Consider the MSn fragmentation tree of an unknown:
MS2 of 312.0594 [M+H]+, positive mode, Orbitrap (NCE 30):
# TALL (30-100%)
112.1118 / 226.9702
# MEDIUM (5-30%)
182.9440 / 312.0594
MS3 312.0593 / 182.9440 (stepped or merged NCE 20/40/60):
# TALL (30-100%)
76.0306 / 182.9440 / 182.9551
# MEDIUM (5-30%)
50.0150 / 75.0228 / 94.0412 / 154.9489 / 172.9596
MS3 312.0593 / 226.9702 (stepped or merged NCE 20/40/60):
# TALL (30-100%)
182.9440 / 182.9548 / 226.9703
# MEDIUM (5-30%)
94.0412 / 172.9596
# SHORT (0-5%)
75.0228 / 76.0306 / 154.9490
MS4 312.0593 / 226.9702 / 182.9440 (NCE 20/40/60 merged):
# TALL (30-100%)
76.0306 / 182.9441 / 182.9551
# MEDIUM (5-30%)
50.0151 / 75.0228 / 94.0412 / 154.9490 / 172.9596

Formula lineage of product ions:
C14H19BrNO2+, minus C7H15NO gives C7H4BrO+
C14H19BrNO2+, minus C5H11N gives C9H8BrO2+, minus C2H4O gives C7H4BrO+
FORMULA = C14H18BrNO2
NAME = 2-(piperidin-1-yl)ethyl 4-bromobenzoate
SMILES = O=C(OCCN1CCCCC1)c1ccc(Br)cc1
